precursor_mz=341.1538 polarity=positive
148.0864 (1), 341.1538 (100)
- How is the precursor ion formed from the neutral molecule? [M+H]+
- Which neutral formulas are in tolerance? C13H25FN2O5S (-0.9 ppm), C17H20N6S (-1.4 ppm), C11H22ClF5N4 (+3.6 ppm); 30 CHNOPSFCl formulas within 5 ppm
- State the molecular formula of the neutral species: C17H20N6S
- Elemental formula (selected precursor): C17H21N6S+
- 2D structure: Cc1cc2nc(C)cc(N3CC4CN(c5nccs5)CC4C3)n2n1
- Instrument: Orbitrap ID-X
- CE: 20% (normalized)
